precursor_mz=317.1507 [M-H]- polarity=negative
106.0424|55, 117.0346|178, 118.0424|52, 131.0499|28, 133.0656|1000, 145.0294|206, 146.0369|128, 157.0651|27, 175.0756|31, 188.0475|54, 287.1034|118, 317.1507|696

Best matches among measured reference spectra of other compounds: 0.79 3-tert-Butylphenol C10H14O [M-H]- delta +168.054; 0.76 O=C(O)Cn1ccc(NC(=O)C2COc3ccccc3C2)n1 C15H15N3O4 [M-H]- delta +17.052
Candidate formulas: C17H22N2O4 (+0.1 ppm), C9H24ClFN6O3 (-0.8 ppm), C11H23N6O3P (+3.3 ppm), C18H18N6 (-4.1 ppm), C10H19FN8O3 (+4.9 ppm); 18 CHNOPSFCl formulas within 5 ppm
Write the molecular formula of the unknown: C17H22N2O4
Translate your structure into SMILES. COc1ccccc1C1C(C(C)=O)=C(O)C(=O)N1CCN(C)C
Compound: 4-acetyl-1-[2-(dimethylamino)ethyl]-3-hydroxy-5-(2-methoxyphenyl)-1,5-dihydro-2H-pyrrol-2-one
Instrument: Orbitrap ID-X, MSn scans merged into one pseudo-MS2
Energy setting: merged NCE 20/40/45/60
